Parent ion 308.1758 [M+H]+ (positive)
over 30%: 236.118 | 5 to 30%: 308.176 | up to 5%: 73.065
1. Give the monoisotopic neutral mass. 307.1685
2. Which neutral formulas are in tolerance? C19H21N3O (+0.2 ppm), C11H23ClFN7 (-0.7 ppm), C9H19F2N9O (+1.5 ppm), C11H25N5O3S (+2.3 ppm); 7 CHNOPSFCl formulas within 5 ppm
3. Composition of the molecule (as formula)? C19H21N3O
4. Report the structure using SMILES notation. Cc1ccc2nc(NC(C)(C)CO)nc(-c3ccccc3)c2c1
5. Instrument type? Orbitrap ID-X
6. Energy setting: NCE 30
